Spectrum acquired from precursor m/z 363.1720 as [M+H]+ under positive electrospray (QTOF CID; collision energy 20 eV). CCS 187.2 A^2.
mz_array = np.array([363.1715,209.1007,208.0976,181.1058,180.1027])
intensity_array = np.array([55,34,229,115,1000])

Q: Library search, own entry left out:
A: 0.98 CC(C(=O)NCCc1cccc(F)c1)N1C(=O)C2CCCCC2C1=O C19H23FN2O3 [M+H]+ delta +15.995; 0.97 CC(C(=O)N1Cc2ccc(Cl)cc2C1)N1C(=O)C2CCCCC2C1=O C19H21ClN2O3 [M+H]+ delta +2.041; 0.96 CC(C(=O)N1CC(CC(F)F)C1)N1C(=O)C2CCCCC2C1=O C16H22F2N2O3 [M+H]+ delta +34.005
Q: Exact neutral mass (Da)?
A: 362.1642
Q: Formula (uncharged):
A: C19H23FN2O4
Q: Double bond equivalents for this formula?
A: 9
Q: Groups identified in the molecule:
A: amide; imide; benzene ring; aryl fluoride
Q: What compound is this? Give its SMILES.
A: CCOc1cc(F)ccc1NC(=O)C(C)N1C(=O)C2CCCCC2C1=O
